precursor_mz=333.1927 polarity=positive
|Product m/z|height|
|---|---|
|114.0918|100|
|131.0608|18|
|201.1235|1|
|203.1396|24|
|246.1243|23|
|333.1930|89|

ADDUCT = [M+H]+
FORMULA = C17H24N4O3
PRECURSOR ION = C17H25N4O3+
FRAGMENTS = 246.1243 C13H16N3O2+, 203.1396 C9H19N2O3+, 131.0608 C8H7N2+, 114.0918 C6H12NO+
RDBE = 8
SMILES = COC(=O)CN(CCN1CCOCC1)Cc1ccc2cn[nH]c2c1
INSTRUMENT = Bruker timsTOF Pro 2
COLLISION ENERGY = 20 eV
CCS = 175.7
